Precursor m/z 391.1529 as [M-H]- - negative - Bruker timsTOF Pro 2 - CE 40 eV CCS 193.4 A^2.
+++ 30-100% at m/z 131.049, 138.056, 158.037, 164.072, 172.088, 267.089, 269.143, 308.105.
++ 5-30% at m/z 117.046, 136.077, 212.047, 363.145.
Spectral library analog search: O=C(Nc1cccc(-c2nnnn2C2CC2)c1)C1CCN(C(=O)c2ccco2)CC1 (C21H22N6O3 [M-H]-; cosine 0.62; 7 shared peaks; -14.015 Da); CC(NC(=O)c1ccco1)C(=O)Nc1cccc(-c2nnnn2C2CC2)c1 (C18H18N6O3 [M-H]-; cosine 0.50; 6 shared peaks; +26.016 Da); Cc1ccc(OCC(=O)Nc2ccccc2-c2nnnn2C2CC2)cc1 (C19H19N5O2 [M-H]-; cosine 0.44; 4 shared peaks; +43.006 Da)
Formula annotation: C20H20N6O3
Translate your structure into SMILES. O=C(Nc1cccc(-c2nnnn2C2CC2)c1)C1CCCN1C(=O)c1ccco1
